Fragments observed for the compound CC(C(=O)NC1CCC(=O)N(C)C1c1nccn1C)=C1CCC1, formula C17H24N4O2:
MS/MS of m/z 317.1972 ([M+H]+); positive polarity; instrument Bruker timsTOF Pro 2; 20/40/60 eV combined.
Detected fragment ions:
intense [>30%]: 317.1980 [C17H25N4O2+],109.0662 [C7H9O+],81.0699 [C6H9+],79.0542 [C6H7+],192.1137 [C10H14N3O+]
moderate [5-30%]: 83.0603 [C4H7N2+],209.1401 [C10H17N4O+],191.1296 [C10H15N4+],178.0980 [C9H12N3O+],77.0385 [C6H5+],299.1868 [C17H23N4O+],150.1031 [C8H12N3+],179.0852,235.1446 [C13H19N2O2+],286.1551 [C16H20N3O2+]
